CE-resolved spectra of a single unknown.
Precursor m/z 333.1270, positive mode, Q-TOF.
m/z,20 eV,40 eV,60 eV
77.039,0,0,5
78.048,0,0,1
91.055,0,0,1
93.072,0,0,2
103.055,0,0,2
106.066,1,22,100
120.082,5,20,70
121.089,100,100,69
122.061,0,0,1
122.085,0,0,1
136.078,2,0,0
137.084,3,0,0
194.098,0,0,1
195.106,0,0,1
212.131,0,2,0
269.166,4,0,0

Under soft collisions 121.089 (C8H11N+) leads; under hard collisions 106.066 (C7H8N+) leads.
- Which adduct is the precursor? [M+H]+
- Identify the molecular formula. C17H20N2O3S
- Canonical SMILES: CC(=O)Nc1cc(S(=O)(=O)Nc2ccc(C)cc2C)ccc1C
